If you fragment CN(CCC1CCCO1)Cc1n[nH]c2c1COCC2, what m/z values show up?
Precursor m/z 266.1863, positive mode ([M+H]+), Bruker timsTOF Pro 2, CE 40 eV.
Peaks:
low abundance [up to 5%]: 97.053 [C5H7NO+] | less abundant [5 to 30%]: 110.061 [C6H8NO+] / 130.124 [C7H16NO+] | abundant [over 30%]: 107.061 [C6H7N2+] / 137.071 [C7H9N2O+]
